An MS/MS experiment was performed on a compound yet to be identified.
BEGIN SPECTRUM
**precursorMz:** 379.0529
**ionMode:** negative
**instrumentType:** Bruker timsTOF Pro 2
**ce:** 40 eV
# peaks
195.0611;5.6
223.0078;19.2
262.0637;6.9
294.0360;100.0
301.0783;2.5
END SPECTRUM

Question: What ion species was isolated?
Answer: [M-H]-
Question: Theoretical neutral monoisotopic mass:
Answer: 380.0598
Question: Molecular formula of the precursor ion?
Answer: C17H16ClN2O4S-
Question: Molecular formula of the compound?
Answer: C17H17ClN2O4S
Question: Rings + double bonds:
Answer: 10
Question: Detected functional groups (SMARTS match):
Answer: carboxylic acid, amide, benzene ring, thiazole, aryl chloride
Question: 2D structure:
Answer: O=C(O)c1csc(CNC(=O)C2(c3cccc(Cl)c3)CCOCC2)n1
